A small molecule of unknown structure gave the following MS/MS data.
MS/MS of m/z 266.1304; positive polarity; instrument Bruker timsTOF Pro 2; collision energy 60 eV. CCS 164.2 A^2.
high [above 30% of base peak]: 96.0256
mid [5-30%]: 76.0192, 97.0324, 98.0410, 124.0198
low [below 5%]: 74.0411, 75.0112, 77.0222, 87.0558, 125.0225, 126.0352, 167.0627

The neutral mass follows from [M+H]+ as 266.1304 - 1.0073 = 265.1231 Da.
Mass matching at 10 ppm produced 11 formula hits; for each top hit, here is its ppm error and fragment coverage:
C13H16FN3O2 +1.8 ppm, 100%
C10H17F2N3O3 -2.5 ppm, 87%
C8H16F5N3O +6.7 ppm, 63%
C8H19N5O3S +8.5 ppm, 70%
Highest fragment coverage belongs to C13H16FN3O2, which deviates by +1.8 ppm and has RDBE 7.
Key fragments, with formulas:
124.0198 C6H3FNO+, loss of C7H14N2O
98.0410 C5H5FN+, loss of C8H12N2O2
96.0256 C5H3FN+, loss of C8H14N2O2
Pieces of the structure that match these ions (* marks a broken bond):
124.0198 *C(=O)c1cncc(F)c1
98.0410 *c1cncc(F)c1
96.0256 *c1cncc(F)c1
Hence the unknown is CCCC1C(=O)NCCN1C(=O)c1cncc(F)c1, corresponding to C13H16FN3O2.
